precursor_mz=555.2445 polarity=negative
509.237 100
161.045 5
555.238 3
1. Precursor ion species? [M+HCOO]-
2. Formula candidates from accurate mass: C26H38O10 (-0.4 ppm), C22H42F4O4S2 (+0.5 ppm), C25H34ClF3N6 (-4.4 ppm), C18H30F4N10O3 (+4.8 ppm); 135 CHNOPSFCl formulas within 5 ppm
3. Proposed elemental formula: C26H38O10
4. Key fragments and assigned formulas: 509.237 C26H37O10-; 161.045 C6H9O5-
5. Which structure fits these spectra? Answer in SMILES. C=C1CCC2C(C)(CO)C(OC3OC(CO)C(O)C(O)C3O)CCC2(C)C1C(=O)CC1=CCOC1=O
6. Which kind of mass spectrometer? Orbitrap ID-X
7. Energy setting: NCE 15%
